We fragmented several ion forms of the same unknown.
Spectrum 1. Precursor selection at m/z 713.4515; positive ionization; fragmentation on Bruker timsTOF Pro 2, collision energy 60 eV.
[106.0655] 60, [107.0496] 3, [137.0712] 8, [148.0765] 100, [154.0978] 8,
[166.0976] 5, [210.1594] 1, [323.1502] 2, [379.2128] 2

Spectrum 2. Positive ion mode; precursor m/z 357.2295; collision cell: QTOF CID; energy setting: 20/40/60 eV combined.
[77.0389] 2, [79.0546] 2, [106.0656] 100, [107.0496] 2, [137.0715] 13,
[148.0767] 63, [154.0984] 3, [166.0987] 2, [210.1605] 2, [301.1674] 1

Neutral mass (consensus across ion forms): 356.2221 from 713.4515 as [2M+H]+, 356.2222 from 357.2295 as [M+H]+
1. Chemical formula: C20H28N4O2
2. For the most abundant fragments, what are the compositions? from the [2M+H]+ precursor, 166.0976 C8H12N3O+; 154.0978 C7H12N3O+; 148.0765 C9H10NO+; 137.0712 C7H9N2O+; 106.0655 C7H8N+
3. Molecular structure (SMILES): CC(C)(C)n1nc(C(=O)NCc2ccc(NC(C)=O)cc2)cc1C(C)C
4. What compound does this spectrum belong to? 1-tert-butyl-N-[(4-acetamidophenyl)methyl]-5-(propan-2-yl)-1H-pyrazole-3-carboxamide
